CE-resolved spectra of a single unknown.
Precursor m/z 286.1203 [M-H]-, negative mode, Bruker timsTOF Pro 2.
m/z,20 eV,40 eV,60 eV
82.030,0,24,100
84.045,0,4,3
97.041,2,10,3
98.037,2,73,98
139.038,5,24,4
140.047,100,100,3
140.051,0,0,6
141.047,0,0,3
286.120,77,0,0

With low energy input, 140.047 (C5H6N3O2-) is the prominent product ion; with high energy input, 82.030 (C4H4NO-) is.
{"fragments": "140.047 C5H6N3O2-; 98.037 C3H4N3O-; 97.041 C4H5N2O-; 82.030 C4H4NO-", "formula": "C15H17N3O3", "smiles": "O=C(Nc1cc(C)on1)NC1(CO)Cc2ccccc2C1"}
